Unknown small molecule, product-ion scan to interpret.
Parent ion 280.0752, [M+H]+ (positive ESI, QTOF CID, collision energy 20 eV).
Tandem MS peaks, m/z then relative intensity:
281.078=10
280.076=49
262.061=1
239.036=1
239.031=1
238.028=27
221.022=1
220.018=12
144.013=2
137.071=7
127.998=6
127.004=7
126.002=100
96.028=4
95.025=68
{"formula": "C12H13N3O3S", "smiles": "CCCn1nccc1C(=O)Nc1cc(C(=O)O)cs1", "name": "5-(1-propyl-1H-pyrazole-5-amido)thiophene-3-carboxylic acid"}
